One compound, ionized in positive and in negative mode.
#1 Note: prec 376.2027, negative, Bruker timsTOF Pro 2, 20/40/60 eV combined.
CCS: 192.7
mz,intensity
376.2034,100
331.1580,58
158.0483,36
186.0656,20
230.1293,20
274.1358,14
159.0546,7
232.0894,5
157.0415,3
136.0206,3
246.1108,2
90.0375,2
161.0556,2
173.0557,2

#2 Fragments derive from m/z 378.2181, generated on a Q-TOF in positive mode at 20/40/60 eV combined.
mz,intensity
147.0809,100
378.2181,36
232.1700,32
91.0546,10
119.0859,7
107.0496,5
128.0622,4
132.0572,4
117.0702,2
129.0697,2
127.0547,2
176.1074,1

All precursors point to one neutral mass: 377.2100 from 376.2027 as [M-H]-, 377.2108 from 378.2181 as [M+H]+.
Formula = C23H27N3O2
Fragments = from the [M-H]- precursor, 274.1358 C18H16N3-, 230.1293 C13H16N3O-, 186.0656 C10H8N3O-, 158.0483 C9H6N2O-, 157.0415 C9H5N2O-
Smiles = CCC(C)N(CCc1ccc2c(c1)CCO2)Cc1nc2ccccc2c(=O)[nH]1
